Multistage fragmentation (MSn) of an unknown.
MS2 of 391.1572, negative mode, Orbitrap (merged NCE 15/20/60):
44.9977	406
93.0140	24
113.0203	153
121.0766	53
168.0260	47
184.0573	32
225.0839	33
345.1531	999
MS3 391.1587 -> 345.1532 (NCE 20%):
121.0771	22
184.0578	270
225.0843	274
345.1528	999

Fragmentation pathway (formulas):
C19H21F2N4O3- -(CH2O2)-> C18H19F2N4O-
Selected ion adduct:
[M+HCOO]-
Candidate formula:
C18H20F2N4O
Structure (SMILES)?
n1c(C2CC2)cc2n1CCN(CC(=O)NCc1cc(F)cc(F)c1)C2
